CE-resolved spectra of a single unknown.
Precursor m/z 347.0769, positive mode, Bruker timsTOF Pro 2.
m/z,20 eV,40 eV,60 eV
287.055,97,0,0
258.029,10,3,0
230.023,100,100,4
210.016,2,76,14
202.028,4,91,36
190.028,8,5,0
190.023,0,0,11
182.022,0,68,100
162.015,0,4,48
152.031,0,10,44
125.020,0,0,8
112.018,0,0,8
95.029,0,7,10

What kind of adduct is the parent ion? [M+H]+. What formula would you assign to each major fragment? 287.055 C11H7F4N4O+, 258.029 C10H4F4N3O+, 95.029 C6H4F+. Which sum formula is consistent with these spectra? C13H10F4N4O3. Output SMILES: FC(F)(F)c1c(C(=O)NCC(=O)OC)nnn1-c1cccc(F)c1.
